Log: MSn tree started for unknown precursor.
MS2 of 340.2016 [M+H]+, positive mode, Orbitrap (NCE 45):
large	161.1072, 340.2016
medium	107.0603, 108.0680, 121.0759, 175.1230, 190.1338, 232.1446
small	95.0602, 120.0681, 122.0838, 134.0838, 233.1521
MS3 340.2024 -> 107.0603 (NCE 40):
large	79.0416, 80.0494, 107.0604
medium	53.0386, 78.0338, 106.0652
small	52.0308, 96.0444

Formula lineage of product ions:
C20H26N3O2+ -(C14H19NO2)-> C6H7N2+
Elemental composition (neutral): C20H25N3O2
What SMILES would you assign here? N1(c2ccncc2)CCC(CNC(=O)COc2ccccc2C)CC1
